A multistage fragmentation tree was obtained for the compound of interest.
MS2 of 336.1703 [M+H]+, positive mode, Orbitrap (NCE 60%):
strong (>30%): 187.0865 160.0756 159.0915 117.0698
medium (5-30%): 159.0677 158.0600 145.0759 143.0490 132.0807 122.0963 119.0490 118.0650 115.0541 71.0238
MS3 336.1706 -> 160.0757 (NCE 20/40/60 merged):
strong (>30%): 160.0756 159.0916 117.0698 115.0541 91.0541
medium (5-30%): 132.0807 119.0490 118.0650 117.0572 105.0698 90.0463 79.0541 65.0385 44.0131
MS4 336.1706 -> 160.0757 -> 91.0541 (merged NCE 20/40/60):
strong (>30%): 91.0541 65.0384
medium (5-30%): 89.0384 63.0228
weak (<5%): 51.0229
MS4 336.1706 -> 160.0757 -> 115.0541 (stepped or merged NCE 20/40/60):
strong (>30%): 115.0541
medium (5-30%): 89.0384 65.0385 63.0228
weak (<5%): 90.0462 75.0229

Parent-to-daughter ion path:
C20H22N3O2+ -(C10H12N2O)-> C10H10NO+ -(C3H3NO)-> C7H7+
C20H22N3O2+ -(C10H12N2O)-> C10H10NO+ -(CH3NO)-> C9H7+
Elemental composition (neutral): C20H21N3O2. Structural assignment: Cc1ccc(-c2cc(=O)n(CC(=O)Nc3ccc(C)c(C)c3)[nH]2)cc1. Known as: N-(3,4-DIMETHYLPHENYL)-2-[3-(4-METHYLPHENYL)-5-OXO-2,5-DIHYDRO-1H-PYRAZOL-1-YL]ACETAMIDE.
